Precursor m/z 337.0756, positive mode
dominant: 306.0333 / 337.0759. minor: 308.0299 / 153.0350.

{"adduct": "[M+H]+", "candidate_formulas": "C16H14ClFN2O3 (+1.9 ppm), C13H18Cl2F4O (+3.7 ppm), C19H13ClN2O2 (+5.3 ppm), C10H9FN10OS (+5.3 ppm); 108 CHNOPSFCl formulas within 10 ppm", "formula": "C16H14ClFN2O3", "precursor_ion": "C16H15ClFN2O3+", "fragments": "306.0333 C15H10ClFNO3+; 153.0350 C8H6FO2+", "neutral_losses": "CH5N (methylamine) to 306.0333", "smiles": "c1(C(=O)Nc2ccc(Cl)c(C(=O)NC)c2)ccc(F)c(OC)c1", "instrument": "Bruker timsTOF Pro 2", "collision_energy": "20 eV", "ccs": "180.9"}
